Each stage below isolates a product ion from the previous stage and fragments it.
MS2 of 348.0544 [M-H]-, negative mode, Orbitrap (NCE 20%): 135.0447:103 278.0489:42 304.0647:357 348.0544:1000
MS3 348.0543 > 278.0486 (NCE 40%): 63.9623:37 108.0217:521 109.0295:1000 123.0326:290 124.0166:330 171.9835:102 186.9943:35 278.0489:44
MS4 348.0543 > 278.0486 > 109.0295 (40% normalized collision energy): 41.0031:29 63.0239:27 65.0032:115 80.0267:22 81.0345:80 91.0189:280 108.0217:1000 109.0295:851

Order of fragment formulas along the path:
C16H14NO6S- -(C3H2O2)-> C13H12NO4S- -(C7H7NO2S)-> C6H5O2-
- What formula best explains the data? C16H15NO6S
- Report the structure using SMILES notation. O=C(O)c1ccc(CNS(=O)(=O)c2ccc3c(c2)OCCO3)cc1
